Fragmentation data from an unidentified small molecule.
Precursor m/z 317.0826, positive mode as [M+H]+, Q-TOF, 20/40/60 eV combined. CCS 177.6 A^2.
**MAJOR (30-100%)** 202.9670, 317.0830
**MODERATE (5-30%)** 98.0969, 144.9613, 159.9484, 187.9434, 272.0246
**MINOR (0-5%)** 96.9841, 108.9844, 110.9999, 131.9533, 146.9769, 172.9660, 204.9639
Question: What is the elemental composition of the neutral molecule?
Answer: C14H18Cl2N2O2
Question: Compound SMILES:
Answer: COc1cc(Cl)c(Cl)cc1C(=O)NC1CC(N(C)C)C1
